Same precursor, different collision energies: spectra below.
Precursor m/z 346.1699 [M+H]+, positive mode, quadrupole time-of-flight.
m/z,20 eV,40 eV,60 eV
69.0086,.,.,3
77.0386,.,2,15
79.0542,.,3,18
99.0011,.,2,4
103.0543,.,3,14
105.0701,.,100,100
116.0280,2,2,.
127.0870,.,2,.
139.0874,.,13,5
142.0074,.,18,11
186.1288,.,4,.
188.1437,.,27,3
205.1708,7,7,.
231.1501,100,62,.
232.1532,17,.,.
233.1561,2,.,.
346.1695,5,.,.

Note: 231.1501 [C14H19N2O+] is the top peak at low CE, replaced by 105.0701 [C8H9+] once the energy is high.
Question: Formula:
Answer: C17H23N5OS
Question: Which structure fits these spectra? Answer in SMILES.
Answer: Cc1nnc(NC(=O)NC2CCN(CCc3ccccc3)CC2)s1
Question: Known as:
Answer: 3-(5-methyl-1,3,4-thiadiazol-2-yl)-1-[1-(2-phenylethyl)piperidin-4-yl]urea
